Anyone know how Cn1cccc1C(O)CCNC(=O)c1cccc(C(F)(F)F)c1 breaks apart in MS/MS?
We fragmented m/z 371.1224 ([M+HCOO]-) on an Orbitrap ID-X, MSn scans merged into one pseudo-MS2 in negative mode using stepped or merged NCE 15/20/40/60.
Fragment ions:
strong (> 30 %): m/z 41.9984 / 188.0328 / 325.1167
medium (5–30 %): m/z 44.9978 / 122.0612 / 145.0270
weak (≤ 5 %): m/z 244.0588
